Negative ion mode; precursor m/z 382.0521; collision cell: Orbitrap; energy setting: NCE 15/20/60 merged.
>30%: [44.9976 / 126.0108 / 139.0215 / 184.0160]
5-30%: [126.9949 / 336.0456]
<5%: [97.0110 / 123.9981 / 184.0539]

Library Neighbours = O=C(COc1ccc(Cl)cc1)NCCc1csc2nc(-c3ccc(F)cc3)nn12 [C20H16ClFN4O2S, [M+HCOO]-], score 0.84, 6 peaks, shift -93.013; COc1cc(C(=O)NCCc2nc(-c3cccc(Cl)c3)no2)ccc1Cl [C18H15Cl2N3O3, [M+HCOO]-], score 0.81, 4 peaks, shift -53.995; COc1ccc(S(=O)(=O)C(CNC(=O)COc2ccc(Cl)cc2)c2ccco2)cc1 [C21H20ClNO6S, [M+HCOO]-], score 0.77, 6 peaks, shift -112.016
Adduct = [M+HCOO]-
Candidate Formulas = C22H8FNO2 (0.0 ppm), C16H16ClNO3S (-0.1 ppm), C12H17FNO5PS (-3.0 ppm); 46 CHNOPSFCl formulas within 5 ppm
Formula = C16H16ClNO3S
Precursor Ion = C17H17ClNO5S-
Fragments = 336.0456 C16H15ClNO3S-
Groups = amide, ketone, benzene ring, thiophene, aryl chloride
Smiles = CC(=O)c1ccc(CCNC(=O)COc2ccc(Cl)cc2)s1
